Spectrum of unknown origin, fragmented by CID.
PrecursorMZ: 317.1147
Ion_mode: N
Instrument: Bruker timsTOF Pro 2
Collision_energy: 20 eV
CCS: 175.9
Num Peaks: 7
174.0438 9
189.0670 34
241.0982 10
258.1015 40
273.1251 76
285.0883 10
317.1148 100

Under [M-H]-, neutral M equals 317.1147 + 1.0073 = 318.1220 Da.
Q: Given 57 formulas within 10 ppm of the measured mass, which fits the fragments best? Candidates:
C15H24FO2PS +0.3 ppm, 70%
C16H18N2O5 +1.3 ppm, 100%
C14H20F2N2O2S +2.0 ppm, 94%
C13H22ClF3O3 +3.2 ppm, 95%
Consensus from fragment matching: C16H18N2O5 (+1.3 ppm error, RDBE 9).
The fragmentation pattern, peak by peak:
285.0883 C15H13N2O4-, loss of methanol (CH4O)
273.1251 C15H17N2O3-, loss of carbon dioxide (CO2)
258.1015 C14H14N2O3-, loss of C2H3O2
241.0982 C14H13N2O2-, loss of C2H4O3
189.0670 C10H9N2O2-, loss of C6H8O3
174.0438 C9H6N2O2-, loss of C7H11O3
Everything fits 3-methoxy-1-(5-methoxy-1H-indole-2-carbonyl)pyrrolidine-3-carboxylic acid, C16H18N2O5, SMILES C1CN(C(=O)c2cc3cc(OC)ccc3[nH]2)CC1(OC)C(=O)O.
